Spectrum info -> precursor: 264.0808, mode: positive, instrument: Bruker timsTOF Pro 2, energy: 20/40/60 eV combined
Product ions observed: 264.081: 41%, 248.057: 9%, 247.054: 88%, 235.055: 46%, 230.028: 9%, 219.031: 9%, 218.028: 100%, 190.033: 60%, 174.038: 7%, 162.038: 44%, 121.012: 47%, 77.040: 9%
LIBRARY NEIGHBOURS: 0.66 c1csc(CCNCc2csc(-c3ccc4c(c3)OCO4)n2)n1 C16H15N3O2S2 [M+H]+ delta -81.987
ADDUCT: [M+H]+
FORMULA: C12H13N3O2S
PRECURSOR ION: C12H14N3O2S+
FRAGMENTS: 247.054 C12H11N2O2S+, 218.028 C11H8NO2S+, 190.033 C10H8NOS+
DIAGNOSTIC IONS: 77.040 = phenyl
NAME: 5-[2-(2-aminoethyl)-1,3-thiazol-4-yl]-2-hydroxybenzamide
SMILES: c1(-c2csc(CCN)n2)ccc(O)c(C(N)=O)c1
